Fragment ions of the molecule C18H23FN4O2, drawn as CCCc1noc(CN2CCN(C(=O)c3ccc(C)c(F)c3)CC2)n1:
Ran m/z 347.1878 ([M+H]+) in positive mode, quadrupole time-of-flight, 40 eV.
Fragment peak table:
137.040:100.0;235.125:15.9;180.083:10.4;109.045:7.4;206.098:3.3
